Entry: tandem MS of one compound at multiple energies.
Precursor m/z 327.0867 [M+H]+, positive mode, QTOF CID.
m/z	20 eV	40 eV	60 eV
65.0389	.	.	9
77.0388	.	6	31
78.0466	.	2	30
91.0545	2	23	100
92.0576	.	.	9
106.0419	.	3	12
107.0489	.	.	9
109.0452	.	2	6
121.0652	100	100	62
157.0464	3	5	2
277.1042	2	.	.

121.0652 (C8H9O+) dominates at low energy and 91.0545 (C7H7+) at high energy.
1. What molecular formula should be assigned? C16H16F2O3S
2. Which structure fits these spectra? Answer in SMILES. COc1cccc(CS(=O)Cc2cccc(OC(F)F)c2)c1
3. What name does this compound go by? 1-({[3-(difluoromethoxy)phenyl]methanesulfinyl}methyl)-3-methoxybenzene
